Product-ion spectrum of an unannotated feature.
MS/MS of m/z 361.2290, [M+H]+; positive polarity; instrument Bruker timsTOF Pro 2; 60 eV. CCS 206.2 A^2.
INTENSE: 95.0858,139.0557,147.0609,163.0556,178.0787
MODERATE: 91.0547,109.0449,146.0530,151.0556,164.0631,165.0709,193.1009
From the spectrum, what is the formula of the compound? C21H29FN2O2. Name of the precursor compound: 2-[3-(3-fluoro-4-methoxyphenyl)-2-methylpyrrolidine-1-carbonyl]-7-azaspiro[3.5]nonane. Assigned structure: COc1ccc(C2CCN(C(=O)C3CC4(CCNCC4)C3)C2C)cc1F.
